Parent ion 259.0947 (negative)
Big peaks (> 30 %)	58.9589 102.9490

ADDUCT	[M-H]-
CANDIDATE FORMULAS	C11H12N6O2 (-0.8 ppm), C13H15F3O2 (-1.7 ppm), C6H15F3N6S (-4.3 ppm), C5H18Cl2N8 (-4.5 ppm); 10 CHNOPSFCl formulas within 5 ppm
FORMULA	C11H12N6O2
INSTRUMENT	Orbitrap ID-X
COLLISION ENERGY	NCE 60
